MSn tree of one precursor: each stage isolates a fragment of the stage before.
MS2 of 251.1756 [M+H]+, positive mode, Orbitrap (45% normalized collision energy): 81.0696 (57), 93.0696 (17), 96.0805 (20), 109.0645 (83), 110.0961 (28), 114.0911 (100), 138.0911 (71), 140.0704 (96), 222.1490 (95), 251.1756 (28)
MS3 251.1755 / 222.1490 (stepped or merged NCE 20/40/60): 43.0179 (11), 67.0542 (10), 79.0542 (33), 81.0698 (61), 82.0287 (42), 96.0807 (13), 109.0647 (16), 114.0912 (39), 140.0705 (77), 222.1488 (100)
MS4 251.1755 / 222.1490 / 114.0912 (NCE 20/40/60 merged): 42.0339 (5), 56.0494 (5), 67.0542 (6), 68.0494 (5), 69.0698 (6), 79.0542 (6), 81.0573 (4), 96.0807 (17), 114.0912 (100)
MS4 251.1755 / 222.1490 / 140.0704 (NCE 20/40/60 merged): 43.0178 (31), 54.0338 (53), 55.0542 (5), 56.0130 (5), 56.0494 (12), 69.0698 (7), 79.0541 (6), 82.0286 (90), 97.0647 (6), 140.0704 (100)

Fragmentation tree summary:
C14H23N2O2+, minus CH3N gives C13H20NO2+, minus C7H8O gives C6H12NO+
C14H23N2O2+, minus CH3N gives C13H20NO2+, minus C6H10 gives C7H10NO2+
1. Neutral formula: C14H22N2O2
2. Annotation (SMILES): C1CC2CN(C(=O)C3CC34CCNCC4)CC1O2
3. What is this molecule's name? 3-{6-azaspiro[2.5]octane-1-carbonyl}-8-oxa-3-azabicyclo[3.2.1]octane
